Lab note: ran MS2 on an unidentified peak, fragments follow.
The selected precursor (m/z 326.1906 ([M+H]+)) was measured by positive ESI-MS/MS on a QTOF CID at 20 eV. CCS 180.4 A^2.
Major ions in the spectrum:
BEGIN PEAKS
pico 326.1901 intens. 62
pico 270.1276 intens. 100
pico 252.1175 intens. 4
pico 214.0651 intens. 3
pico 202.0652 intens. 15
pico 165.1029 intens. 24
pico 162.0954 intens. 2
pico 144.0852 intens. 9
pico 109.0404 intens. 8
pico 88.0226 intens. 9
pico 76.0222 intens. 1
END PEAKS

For [M+H]+ the neutral molecule weighs 326.1906 - 1.0073 = 325.1833.
26 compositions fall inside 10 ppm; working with C16H27N3O2S (+2.8 ppm; RDBE 5).
With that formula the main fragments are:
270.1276 C12H20N3O2S+, loss of butene (C4H8)
252.1175 C12H18N3OS+, loss of C4H10O
165.1029 C9H13N2O+, loss of C7H15NOS
144.0852 C7H14NS+, loss of C9H14N2O2
109.0404 C5H5N2O+, loss of C11H23NOS
88.0226 C3H6NS+, loss of C13H22N2O2
Answer: C16H27N3O2S, Cc1nn(C(C)(C)C)cc1C(=O)N1CCS(=O)C(C)(C)CC1
Remember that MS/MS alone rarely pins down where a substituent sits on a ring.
